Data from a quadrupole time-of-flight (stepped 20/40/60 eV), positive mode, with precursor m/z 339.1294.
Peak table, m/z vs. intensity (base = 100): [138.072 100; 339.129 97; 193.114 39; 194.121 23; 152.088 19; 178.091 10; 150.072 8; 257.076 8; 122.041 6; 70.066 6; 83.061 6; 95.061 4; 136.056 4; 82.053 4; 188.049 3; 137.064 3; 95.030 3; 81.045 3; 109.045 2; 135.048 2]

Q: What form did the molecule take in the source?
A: [M+H]+
Q: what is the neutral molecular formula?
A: C15H19FN4O2S
Q: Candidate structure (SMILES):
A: CC1CN(c2cccc(F)c2)CCN1S(=O)(=O)c1cn(C)cn1
